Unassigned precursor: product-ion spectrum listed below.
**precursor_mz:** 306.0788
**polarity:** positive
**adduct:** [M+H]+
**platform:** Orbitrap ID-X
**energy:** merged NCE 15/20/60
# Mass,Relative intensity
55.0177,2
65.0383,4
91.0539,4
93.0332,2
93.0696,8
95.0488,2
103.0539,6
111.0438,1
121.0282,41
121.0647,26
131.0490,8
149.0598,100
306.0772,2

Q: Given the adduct [M+H]+, what is the neutral mass? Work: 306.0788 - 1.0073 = 305.0715 Da.
Candidates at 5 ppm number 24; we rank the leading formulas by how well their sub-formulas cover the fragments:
C10H16ClN5O2S +0.7 ppm, 100%
C12H13F2NO6 +1.4 ppm, 100%
C15H15NO4S -2.1 ppm, 100%
C13H9F2N5O2 -3.0 ppm, 100%
Fragments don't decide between C15H15NO4S and C12H13F2NO6 here. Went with C15H15NO4S (-2.1 ppm, RDBE 9).
Peak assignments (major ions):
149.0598 C9H9O2+, loss of C6H7NO2S
131.0490 C9H7O+, loss of C6H9NO3S
121.0647 C8H9O+, loss of C7H7NO3S
121.0282 C7H5O2+, loss of C8H11NO2S
103.0539 C8H7+, loss of C7H9NO4S
93.0696 C7H9+, loss of C8H7NO4S
65.0383 C5H5+, loss of C10H11NO4S
Fragment-to-structure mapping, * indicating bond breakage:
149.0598 *C(=O)c1ccccc1OCC
121.0647 *c1ccccc1OCC
121.0282 *Oc1ccccc1C(*)=O
Result: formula C15H15NO4S, SMILES O(C)C(=O)c1sccc1NC(=O)c1ccccc1OCC
